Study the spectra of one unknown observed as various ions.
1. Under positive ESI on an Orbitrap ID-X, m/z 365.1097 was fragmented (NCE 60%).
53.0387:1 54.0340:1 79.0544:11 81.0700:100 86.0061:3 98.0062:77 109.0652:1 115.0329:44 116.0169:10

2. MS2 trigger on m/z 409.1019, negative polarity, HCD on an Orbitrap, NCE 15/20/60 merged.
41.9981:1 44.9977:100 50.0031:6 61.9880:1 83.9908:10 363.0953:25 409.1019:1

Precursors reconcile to 364.1024 from 365.1097 as [M+H]+, 364.1037 from 409.1019 as [M+HCOO]-.
Which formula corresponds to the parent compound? C16H20N4O2S2
Determine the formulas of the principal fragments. from the [M+H]+ precursor, 115.0329 C4H7N2S+; 98.0062 C4H4NS+; 81.0700 C6H9+; 79.0544 C6H7+
SMILES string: O=C(NCc1nccs1)C1CCC(C(=O)NCc2nccs2)CC1
